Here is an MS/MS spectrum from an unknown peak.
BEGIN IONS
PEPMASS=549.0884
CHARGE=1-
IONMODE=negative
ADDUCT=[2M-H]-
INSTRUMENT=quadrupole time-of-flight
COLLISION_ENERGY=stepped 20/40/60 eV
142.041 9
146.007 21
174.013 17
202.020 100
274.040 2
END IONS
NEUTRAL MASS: 275.0477
PRECURSOR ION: C22H17N10O4S2-
FRAGMENTS: 202.020 C8H4N5S-
FORMULA: C11H9N5O2S
RDBE: 10
GROUPS: carboxylic acid, thioether, benzene ring, pyrimidine
NAME: 3-{[1,2,3,4]tetrazolo[1,5-c]quinazolin-5-ylsulfanyl}propanoic acid
SMILES: O=C(O)CCSc1nc2ccccc2c2nnnn12
